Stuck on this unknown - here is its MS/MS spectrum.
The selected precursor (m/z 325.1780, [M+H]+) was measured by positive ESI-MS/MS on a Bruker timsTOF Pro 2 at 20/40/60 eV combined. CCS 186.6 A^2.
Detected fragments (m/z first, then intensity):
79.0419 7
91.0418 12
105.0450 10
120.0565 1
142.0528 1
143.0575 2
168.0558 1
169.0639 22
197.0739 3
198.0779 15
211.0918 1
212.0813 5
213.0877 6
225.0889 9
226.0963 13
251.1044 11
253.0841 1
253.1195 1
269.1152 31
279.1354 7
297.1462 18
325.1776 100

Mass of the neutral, [M+H]+ basis: 325.1780 - 1.0073 = 324.1707 Da
A 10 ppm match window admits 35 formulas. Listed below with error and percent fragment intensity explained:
C15H29ClO5 +1.1 ppm, 55%
C14H29O6P +1.7 ppm, 55%
C17H20N6O +2.7 ppm, 93%
C13H25FN2O6 +3.3 ppm, 64%
C9H24N8O3S +4.7 ppm, 84%
Chosen: C17H20N6O. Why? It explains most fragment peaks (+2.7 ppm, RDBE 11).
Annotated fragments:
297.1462 C15H17N6O+, loss of ethylene (C2H4)
279.1354 C15H15N6+, loss of ethanol (C2H6O)
269.1152 C13H13N6O+, loss of C4H8
251.1044 C13H11N6+, loss of C4H10O
225.0889 C11H9N6+, loss of C6H12O
213.0877 C10H9N6+, loss of C7H12O
198.0779 C10H8N5+, loss of C7H13NO
79.0419 C5H5N+, loss of C12H16N5O
Annotated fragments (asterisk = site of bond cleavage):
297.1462 *OC1(CNc2ccc3nnc(-c4ccncc4)n3n2)CCC1
279.1354 *C1(CNc2ccc3nnc(-c4ccncc4)n3n2)CCC1
225.0889 *CNc1ccc2nnc(-c3ccncc3)n2n1
213.0877 *Nc1ccc2nnc(-c3ccncc3)n2n1
Verdict: C(C)OC1(CNc2ccc3nnc(-c4ccncc4)n3n2)CCC1 (formula C17H20N6O).
